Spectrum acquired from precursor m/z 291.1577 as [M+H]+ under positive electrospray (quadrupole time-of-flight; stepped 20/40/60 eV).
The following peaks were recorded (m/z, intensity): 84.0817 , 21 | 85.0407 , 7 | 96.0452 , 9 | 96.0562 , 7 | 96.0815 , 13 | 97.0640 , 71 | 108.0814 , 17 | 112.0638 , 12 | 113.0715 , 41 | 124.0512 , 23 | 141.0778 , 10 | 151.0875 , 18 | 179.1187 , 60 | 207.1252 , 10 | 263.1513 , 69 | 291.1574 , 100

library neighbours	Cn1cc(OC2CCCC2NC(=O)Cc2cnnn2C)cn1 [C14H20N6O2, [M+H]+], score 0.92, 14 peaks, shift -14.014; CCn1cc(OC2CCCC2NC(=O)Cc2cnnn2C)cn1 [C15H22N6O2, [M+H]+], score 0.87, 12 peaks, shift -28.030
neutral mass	290.1491
formula	C13H18N6O2
precursor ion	C13H19N6O2+
fragments	151.0875 C8H11N2O+, 141.0778 C5H9N4O+, 124.0512 C5H6N3O+, 113.0715 C5H9N2O+, 108.0814 C7H10N+, 97.0640 C6H9O+, 96.0815 C6H10N+, 84.0817 C5H10N+
rdbe	8
smiles	Cn1nncc1CC(=O)NC1CCCC1Oc1cn[nH]c1
